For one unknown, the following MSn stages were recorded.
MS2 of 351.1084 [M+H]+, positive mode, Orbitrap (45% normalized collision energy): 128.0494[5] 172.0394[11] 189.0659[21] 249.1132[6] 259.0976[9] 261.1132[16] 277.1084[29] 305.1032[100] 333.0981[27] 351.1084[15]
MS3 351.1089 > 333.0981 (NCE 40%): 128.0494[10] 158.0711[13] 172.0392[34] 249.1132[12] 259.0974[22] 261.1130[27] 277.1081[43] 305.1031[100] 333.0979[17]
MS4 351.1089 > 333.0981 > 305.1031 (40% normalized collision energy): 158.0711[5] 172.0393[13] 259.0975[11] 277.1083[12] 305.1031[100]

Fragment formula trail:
C18H15N4O4+ -(H2O)-> C18H13N4O3+ -(CO)-> C17H13N4O2+
Question: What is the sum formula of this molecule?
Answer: C18H14N4O4
Question: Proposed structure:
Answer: O=C(O)c1cccc(Nc2ccnc(Nc3cccc(C(=O)O)c3)n2)c1
